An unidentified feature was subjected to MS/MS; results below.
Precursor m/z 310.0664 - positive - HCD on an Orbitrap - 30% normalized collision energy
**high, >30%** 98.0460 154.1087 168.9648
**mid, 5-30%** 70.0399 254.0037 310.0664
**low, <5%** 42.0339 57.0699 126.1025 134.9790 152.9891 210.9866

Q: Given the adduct [M+H]+, what is the neutral mass? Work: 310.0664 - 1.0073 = 309.0591 Da.
Allowing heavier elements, C12H16BrN5 fits at +0.7 ppm (RDBE 7).
Product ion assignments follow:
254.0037 C8H9BrN5+, loss of butene (C4H8)
168.9648 C7H6Br+, loss of C5H11N5
154.1087 C6H12N5+, loss of C6H5Br
98.0460 C2H4N5+, loss of C10H13Br
Bond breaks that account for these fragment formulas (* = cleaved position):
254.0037 *n1nnc(NCc2ccc(Br)cc2)n1
168.9648 *Cc1ccc(Br)cc1
154.1087 *CNc1nnn(CCCC)n1
With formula C12H16BrN5, the structure that explains the spectrum is CCCCn1nnc(NCc2ccc(Br)cc2)n1.
